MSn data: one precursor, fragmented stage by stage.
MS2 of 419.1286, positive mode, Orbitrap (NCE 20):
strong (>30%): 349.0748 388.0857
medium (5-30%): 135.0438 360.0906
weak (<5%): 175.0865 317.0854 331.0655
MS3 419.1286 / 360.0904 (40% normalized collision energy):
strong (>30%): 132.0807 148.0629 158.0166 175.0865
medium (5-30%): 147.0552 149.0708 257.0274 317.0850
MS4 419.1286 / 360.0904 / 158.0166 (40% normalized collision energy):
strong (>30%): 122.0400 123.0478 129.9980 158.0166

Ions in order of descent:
C20H21ClFN4O3+, minus C2H5NO gives C18H16ClFN3O2+, minus C11H10N2O2 gives C7H6ClFN+
What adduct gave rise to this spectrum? [M+H]+. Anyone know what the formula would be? C20H20ClFN4O3. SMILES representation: CNC(=O)CNC(=O)c1cccc(NC2CCN(c3ccc(Cl)c(F)c3)C2=O)c1.
